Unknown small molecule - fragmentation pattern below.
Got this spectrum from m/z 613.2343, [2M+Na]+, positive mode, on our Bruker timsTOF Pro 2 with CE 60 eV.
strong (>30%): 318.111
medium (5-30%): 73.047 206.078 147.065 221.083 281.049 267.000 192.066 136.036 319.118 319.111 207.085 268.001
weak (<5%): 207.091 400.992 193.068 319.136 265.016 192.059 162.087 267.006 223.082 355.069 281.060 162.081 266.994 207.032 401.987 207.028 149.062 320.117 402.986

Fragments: 318.111 C15H18FNNaO4+; 206.078 C9H13NNaO3+; 162.087 C8H13NNaO+; 136.036 C5H7NNaO2+
Formula: C15H18FNO4
Rdbe: 7
Groups: carboxylic acid; amide; benzene ring; pyrrolidine; aryl fluoride
Smiles: CCC(Oc1ccccc1F)C(=O)N1CCC(C(=O)O)C1
Name: 1-[2-(2-fluorophenoxy)butanoyl]pyrrolidine-3-carboxylic acid
